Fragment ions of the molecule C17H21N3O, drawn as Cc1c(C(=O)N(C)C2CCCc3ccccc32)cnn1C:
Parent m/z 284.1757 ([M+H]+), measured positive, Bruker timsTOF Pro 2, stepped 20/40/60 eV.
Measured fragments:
284.176 : 26.1 / 154.098 : 70.7 / 131.086 : 100.0 / 129.070 : 6.7 / 123.056 : 50.4 / 116.063 : 10.3 / 115.055 : 4.3 / 97.077 : 20.5 / 91.055 : 49.9 / 82.029 : 6.7
